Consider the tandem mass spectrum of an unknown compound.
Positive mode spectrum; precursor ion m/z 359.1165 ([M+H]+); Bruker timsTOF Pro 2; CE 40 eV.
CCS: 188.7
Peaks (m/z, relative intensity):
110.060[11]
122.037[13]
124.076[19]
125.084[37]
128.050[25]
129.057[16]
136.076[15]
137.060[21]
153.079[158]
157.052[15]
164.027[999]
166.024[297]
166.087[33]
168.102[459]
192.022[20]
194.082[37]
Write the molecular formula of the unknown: C19H19ClN2O3. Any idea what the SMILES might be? COc1cc(OC)cc(N(C)C(=O)Cc2c[nH]c3ccc(Cl)cc23)c1.
